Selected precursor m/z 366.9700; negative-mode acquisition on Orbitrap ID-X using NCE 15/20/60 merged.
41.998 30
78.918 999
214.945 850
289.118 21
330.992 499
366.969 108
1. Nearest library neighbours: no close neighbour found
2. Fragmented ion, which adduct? [M+Cl]-
3. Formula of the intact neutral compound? C11H13BrN2O5
4. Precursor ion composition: C11H13BrClN2O5-
5. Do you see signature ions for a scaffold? 78.918 = bromide, 41.998 = cyanate
6. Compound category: Pyrimidine 2-deoxyribonucleosides
7. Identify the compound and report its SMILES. O=c1[nH]c(=O)n(C2CC(O)C(CO)O2)cc1C=CBr
8. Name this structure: Brivudine
